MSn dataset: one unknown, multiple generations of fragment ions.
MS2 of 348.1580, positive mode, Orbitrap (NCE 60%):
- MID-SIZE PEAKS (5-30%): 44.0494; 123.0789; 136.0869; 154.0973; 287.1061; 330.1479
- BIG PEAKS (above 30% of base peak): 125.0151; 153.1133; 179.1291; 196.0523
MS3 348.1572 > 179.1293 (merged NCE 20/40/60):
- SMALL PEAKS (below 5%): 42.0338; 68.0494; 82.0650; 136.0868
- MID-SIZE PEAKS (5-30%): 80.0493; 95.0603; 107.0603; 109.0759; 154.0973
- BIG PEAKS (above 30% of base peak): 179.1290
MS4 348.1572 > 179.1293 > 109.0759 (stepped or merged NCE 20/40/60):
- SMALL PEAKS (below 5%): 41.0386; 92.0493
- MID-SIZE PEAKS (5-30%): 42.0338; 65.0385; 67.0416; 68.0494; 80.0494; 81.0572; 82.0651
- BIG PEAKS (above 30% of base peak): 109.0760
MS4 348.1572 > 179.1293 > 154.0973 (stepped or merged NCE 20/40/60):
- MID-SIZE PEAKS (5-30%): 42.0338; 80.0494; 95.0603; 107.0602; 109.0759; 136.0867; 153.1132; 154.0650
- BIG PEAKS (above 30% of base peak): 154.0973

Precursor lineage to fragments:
C17H23ClN5O+ -(C8H8ClNO)-> C9H15N4+
1. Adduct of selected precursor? [M+H]+
2. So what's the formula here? C17H22ClN5O
3. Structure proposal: Cc1cc(N(C)C)nc(NCCNC(=O)Cc2ccc(Cl)cc2)n1
